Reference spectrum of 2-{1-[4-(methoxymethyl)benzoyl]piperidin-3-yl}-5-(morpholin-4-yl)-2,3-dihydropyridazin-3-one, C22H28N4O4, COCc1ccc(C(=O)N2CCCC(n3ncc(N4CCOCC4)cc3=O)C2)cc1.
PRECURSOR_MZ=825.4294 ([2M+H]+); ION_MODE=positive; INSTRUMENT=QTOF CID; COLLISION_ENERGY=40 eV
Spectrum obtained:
m/z, rel. int., label
413.2178, 999, C22H29N4O4+
Collision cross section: 287.6
